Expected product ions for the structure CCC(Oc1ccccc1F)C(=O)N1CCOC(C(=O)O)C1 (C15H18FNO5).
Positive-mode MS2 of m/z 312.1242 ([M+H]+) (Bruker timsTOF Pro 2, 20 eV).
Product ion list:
86.0598 21.1 [C4H8NO+]
125.0400 4.4 [C7H6FO+]
130.0502 38.4 [C5H8NO3+]
132.0661 48.8 [C5H10NO3+]
153.0716 100.0 [C9H10FO+]
154.0870 16.0
158.0453 18.5 [C6H8NO4+]
172.0967 4.8 [C8H14NO3+]
186.0765 5.6 [C8H12NO4+]
200.0917 28.4 [C9H14NO4+]
201.0992 20.5 [C9H15NO4+]
266.1190 19.1 [C14H17FNO3+]
312.1243 67.4 [C15H19FNO5+]
CCS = 165.1
